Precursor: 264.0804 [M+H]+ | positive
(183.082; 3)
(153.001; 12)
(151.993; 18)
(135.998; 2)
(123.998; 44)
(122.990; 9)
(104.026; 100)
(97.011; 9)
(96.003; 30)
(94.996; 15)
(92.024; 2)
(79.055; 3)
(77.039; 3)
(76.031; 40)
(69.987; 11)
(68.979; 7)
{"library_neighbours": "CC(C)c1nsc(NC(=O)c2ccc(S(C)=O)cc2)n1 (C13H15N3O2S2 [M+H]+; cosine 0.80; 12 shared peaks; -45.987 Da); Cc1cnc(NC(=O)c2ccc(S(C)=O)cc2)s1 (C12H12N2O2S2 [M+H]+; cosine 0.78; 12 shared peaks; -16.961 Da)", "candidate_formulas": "C12H13N3O2S (+1.0 ppm), C8H16ClF2NO4 (-1.8 ppm), C9H14FN3O3S (-3.3 ppm); 28 CHNOPSFCl formulas within 10 ppm", "formula": "C12H13N3O2S", "fragments": "153.001 C7H5O2S+, 104.026 C5H2N3+, 96.003 C5H4S+, 94.996 C5H3S+, 76.031 C6H4+", "name": "4-methanesulfinyl-N-(3-methyl-1H-pyrazol-4-yl)benzamide", "smiles": "Cc1n[nH]cc1NC(=O)c1ccc(S(C)=O)cc1", "instrument": "Bruker timsTOF Pro 2", "collision_energy": "60 eV", "ccs": "173.4"}
